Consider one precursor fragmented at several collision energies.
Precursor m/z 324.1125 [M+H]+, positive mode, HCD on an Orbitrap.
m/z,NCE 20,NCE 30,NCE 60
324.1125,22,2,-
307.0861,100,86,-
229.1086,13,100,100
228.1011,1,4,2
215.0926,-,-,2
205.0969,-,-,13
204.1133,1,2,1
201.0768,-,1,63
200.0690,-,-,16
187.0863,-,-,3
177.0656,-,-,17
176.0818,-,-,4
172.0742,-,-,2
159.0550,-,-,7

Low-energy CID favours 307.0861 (C13H15N4O3S+), whereas high-energy CID favours 229.1086 (C12H13N4O+).
Determine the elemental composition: C13H17N5O3S. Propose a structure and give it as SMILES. CCOc1ccc2nc(NC(N)=NS(C)(=O)=O)nc(C)c2c1. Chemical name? N-{amino[(6-ethoxy-4-methyl-2-quinazolinyl)amino]methylene}methanesulfonamide.
